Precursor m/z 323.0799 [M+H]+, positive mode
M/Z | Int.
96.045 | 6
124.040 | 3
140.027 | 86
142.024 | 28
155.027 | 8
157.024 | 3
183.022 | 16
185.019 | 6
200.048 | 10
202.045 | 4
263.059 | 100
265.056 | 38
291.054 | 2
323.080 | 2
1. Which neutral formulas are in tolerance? C15H15ClN2O4 (+1.8 ppm), C19H9F3N2 (+2.6 ppm), C13H19FO4S2 (+5.4 ppm), C13H12ClFN6O (-5.9 ppm), C10H21ClFO6P (-6.9 ppm); 86 CHNOPSFCl formulas within 10 ppm
2. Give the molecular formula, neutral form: C15H15ClN2O4
3. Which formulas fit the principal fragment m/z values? 263.059 C13H12ClN2O2+; 200.048 C9H11ClNO2+; 183.022 C9H8ClO2+; 155.027 C8H8ClO+; 140.027 C7H7ClN+; 124.040 C6H6NO2+; 96.045 C5H6NO+
4. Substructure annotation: ester, amide, methoxy, benzene ring, aryl chloride
5. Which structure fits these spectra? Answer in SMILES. COC(=O)C(NC(=O)Cc1cc(C)on1)c1ccccc1Cl
6. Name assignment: methyl 2-(2-chlorophenyl)-2-[2-(5-methyl-1,2-oxazol-3-yl)acetamido]acetate
7. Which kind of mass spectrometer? Bruker timsTOF Pro 2
8. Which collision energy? 20 eV
9. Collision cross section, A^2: 170.9
